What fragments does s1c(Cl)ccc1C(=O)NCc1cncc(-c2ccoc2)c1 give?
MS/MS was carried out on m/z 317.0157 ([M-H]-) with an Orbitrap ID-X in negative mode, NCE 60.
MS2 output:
80.9798 97 C4HS-
116.9564 100
144.0447 5
